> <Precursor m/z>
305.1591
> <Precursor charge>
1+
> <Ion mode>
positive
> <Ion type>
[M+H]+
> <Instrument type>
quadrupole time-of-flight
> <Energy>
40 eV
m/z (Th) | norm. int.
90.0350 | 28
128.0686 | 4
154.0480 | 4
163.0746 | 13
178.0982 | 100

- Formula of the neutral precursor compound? C13H19F3N4O
- Functional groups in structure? urea, trifluoromethyl
- Deduced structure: CN(CCC(F)(F)F)C(=O)Nc1ccc(C(C)(C)C)nn1
